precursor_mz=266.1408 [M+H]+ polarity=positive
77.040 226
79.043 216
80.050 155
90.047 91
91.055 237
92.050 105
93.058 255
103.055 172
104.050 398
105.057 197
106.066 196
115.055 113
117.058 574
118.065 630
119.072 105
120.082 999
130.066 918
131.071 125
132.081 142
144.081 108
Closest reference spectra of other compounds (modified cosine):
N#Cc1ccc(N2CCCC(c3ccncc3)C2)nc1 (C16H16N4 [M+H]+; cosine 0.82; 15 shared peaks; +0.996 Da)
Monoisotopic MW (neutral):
265.1327
Which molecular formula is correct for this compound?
C15H15N5
Structure, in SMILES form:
N#Cc1cc(N2CCCC(c3ccncc3)C2)ncn1
Which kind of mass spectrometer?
Bruker timsTOF Pro 2
Which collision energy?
60 eV
Collision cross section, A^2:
169.8
